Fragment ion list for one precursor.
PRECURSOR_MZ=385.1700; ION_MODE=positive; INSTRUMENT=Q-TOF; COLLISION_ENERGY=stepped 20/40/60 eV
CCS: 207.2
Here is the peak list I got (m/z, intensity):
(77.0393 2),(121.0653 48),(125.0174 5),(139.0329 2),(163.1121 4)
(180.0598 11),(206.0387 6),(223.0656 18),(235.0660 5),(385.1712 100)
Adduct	[M+H]+
Formula	C20H24N4O2S
Smiles	CCCOc1ccc(CNC(=O)c2sc(-c3cnn(C)c3)nc2C)c(C)c1
Name	4-methyl-2-(1-methyl-1H-pyrazol-4-yl)-N-[(2-methyl-4-propoxyphenyl)methyl]-1,3-thiazole-5-carboxamide
